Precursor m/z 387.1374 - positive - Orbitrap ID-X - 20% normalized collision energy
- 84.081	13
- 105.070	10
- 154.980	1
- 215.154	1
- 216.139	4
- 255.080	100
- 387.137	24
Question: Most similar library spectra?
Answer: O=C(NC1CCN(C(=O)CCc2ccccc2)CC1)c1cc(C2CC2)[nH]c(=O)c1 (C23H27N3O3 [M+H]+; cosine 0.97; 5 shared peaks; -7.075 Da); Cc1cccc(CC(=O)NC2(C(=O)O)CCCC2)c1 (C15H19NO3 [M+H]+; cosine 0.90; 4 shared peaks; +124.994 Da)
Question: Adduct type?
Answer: [M+H]+
Question: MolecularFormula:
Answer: C20H22N2O4S
Question: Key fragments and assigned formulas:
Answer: 255.080 C11H15N2O3S+, 216.139 C14H18NO+, 105.070 C8H9+, 84.081 C5H10N+
Question: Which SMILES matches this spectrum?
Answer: O=C(O)c1ccc(C(=O)NC2CCN(C(=O)CCc3ccccc3)CC2)s1
